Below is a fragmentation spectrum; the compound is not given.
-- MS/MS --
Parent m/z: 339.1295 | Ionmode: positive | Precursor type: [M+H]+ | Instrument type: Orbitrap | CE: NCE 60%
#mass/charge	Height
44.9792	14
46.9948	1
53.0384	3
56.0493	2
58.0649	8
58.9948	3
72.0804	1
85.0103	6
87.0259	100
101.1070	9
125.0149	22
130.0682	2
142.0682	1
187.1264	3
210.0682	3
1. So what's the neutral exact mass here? 338.1220
2. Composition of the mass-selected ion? C17H24ClN2OS+
3. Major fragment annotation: 210.0682 C11H13ClNO+, 125.0149 C7H6Cl+, 101.1070 C5H13N2+, 87.0259 C4H7S+, 85.0103 C4H5S+, 58.0649 C3H8N+, 44.9792 CHS+
4. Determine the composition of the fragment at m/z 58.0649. C3H8N+
5. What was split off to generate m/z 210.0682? C6H11NS
6. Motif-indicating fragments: 125.0149 = chlorobenzyl
7. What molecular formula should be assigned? C17H23ClN2OS
8. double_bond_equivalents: 7
9. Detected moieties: amide; tertiary amine; thioether; benzene ring; aryl chloride
10. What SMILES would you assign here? O=C(Cc1ccccc1Cl)N1CCCN(C2CCSC2)CC1
